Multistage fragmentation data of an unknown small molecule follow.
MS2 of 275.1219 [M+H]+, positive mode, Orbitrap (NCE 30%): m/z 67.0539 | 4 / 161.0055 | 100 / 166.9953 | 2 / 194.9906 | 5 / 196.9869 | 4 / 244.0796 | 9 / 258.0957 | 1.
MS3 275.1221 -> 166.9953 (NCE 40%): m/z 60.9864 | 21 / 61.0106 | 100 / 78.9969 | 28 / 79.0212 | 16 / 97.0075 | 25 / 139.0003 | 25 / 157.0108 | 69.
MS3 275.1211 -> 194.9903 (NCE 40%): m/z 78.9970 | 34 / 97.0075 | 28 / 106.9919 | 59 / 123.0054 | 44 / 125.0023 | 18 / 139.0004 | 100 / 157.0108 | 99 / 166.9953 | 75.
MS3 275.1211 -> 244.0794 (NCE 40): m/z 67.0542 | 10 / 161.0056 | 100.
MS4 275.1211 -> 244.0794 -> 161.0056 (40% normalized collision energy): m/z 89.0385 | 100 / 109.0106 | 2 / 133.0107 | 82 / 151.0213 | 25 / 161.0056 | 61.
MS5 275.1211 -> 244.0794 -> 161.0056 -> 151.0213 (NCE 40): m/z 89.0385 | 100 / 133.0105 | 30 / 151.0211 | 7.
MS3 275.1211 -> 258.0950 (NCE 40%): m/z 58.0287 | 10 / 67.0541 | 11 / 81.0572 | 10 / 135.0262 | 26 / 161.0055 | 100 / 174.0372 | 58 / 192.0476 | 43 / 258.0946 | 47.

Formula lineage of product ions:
C15H19N2OS+ -(CH5N)-> C14H14NOS+ -(C5H9N)-> C9H5OS+
C15H19N2OS+ -(H3N)-> C15H16NOS+
Q: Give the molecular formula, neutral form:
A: C15H18N2OS
Q: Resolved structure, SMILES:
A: CN(C(=O)c1cc2ccccc2s1)C(CN)C1CC1
